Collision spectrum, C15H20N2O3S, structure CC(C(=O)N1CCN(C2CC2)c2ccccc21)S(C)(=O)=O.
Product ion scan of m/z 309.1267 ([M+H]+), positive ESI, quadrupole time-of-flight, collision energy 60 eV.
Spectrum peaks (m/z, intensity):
# strong (above 30% of base peak)
145.077 [C9H9N2+] / 173.108 [C11H13N2+]
# medium (5-30%)
92.049 [C6H6N+] / 118.065 [C8H8N+] / 130.066 [C9H8N+] / 131.061 [C8H7N2+] / 132.068 [C8H8N2+] / 133.076 [C8H9N2+] / 144.081 [C10H10N+] / 158.085 [C10H10N2+] / 159.091 [C10H11N2+] / 171.092 [C11H11N2+]
Ion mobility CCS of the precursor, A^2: 163.6
